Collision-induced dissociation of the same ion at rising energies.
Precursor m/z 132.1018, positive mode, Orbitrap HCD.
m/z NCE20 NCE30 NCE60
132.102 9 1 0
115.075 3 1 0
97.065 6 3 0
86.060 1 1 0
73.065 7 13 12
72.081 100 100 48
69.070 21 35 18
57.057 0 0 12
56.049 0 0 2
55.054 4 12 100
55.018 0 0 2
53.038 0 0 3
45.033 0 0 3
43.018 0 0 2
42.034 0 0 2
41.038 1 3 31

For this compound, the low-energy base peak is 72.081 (C4H10N+) and the high-energy base peak is 55.054 (C4H7+).
What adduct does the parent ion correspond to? [M+H]+. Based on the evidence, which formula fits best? C6H13NO2. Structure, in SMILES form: CC(C)C(N)CC(=O)O. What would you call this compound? 3-amino-4-methylpentanoic acid.
